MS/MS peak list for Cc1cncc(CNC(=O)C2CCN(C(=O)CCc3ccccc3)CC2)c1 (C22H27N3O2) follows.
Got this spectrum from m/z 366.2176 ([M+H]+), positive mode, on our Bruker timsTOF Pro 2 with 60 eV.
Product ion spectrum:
77.0394 16.0
79.0549 11.0
82.0661 2.8
84.0817 45.4
91.0552 41.2
94.0659 42.1
103.0546 11.1
105.0705 77.8
106.0656 21.7
107.0729 7.9
108.0806 2.2
112.0765 55.9
123.0922 100.0
CCS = 179.4
